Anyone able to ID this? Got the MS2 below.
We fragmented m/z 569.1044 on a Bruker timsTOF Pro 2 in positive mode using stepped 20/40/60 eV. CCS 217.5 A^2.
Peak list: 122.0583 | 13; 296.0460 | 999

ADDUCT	[2M+Na]+
FORMULA	C12H13ClFNO3
SMILES	CCN(CCC(=O)O)C(=O)c1cc(Cl)ccc1F
